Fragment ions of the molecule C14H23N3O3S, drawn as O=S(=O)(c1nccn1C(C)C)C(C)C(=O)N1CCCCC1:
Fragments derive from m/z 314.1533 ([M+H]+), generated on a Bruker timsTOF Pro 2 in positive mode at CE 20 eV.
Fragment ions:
intense [> 30 %]: 229.065 [C9H13N2O3S+] | moderate [5–30 %]: 86.097 [C5H12N+] / 187.018 / 272.107 [C11H18N3O3S+] / 314.154 [C14H24N3O3S+]
